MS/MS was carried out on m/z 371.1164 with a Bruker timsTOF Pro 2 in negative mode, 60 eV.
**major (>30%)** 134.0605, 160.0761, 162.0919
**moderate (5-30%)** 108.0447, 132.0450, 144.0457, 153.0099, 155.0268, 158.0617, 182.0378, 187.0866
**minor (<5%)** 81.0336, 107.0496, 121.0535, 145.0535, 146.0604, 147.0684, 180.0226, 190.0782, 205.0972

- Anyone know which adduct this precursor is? [M-H]-
- MolecularFormula: C20H21ClN2O3
- Assigned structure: O=C(NCc1cc(Cl)cc2c1OCC2)c1cc2c([nH]c1=O)CCCCC2
